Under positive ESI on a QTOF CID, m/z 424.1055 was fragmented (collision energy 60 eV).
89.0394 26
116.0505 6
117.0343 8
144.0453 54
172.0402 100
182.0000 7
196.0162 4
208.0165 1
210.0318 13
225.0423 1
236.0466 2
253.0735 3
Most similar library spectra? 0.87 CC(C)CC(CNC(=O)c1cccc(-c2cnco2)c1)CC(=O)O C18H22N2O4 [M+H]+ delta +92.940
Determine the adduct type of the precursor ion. [M+H]+
Formula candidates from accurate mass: C18H16F3N5O2S (+1.3 ppm), C15H15ClFN9O3 (+2.8 ppm), C13H17ClF3N9S (+3.3 ppm), C13H26ClNO10S (+3.8 ppm), C16H16F2N7O3P (-9.0 ppm); 221 CHNOPSFCl formulas within 10 ppm
Molecular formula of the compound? C18H16F3N5O2S
rdbe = 12
Suggested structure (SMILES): O=C(c1c[nH]c(=O)c2ccccc12)N1CCCN(c2nnc(C(F)(F)F)s2)CC1
